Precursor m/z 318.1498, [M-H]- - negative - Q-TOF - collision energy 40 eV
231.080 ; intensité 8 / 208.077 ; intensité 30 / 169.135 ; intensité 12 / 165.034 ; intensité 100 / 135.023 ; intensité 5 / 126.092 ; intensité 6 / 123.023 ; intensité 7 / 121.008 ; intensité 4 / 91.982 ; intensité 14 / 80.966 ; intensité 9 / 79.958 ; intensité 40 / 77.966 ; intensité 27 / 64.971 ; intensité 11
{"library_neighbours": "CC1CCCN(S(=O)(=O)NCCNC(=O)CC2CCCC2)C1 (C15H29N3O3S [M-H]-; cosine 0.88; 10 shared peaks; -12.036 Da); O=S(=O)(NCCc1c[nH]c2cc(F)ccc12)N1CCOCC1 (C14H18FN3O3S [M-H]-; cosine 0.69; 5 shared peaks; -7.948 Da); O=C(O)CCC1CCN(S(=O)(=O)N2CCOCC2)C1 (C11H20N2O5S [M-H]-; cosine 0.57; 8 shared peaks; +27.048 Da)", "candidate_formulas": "C12H23FN5O2P (-0.8 ppm), C13H25N3O4S (+1.6 ppm), C17H17N7 (+7.9 ppm), C11H24F3N3O2S (+9.2 ppm); 31 CHNOPSFCl formulas within 10 ppm", "formula": "C13H25N3O4S", "fragments": "231.080 C9H15N2O3S-; 208.077 C6H14N3O3S-; 169.135 C9H17N2O-; 123.023 C2H7N2O2S-; 91.982 CH2NO2S-; 79.958 O3S-; 77.966 NO2S-; 64.971 HO2S-", "smiles": "C1(CC(=O)NCCNS(=O)(=O)N2CCOCC2)CCCC1"}
